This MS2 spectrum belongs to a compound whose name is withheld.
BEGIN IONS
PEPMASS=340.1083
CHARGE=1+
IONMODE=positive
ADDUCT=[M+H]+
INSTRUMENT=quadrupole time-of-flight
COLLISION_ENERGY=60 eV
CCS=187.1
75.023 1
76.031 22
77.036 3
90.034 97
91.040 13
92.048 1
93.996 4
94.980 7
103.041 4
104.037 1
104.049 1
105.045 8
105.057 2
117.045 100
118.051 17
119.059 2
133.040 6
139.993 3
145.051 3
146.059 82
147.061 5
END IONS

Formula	C13H17N5O4S
Groups	ester; methoxy; sulfonamide; benzene ring
Smiles	CCCN(CC(=O)OC)S(=O)(=O)c1ccc(-n2cnnn2)cc1
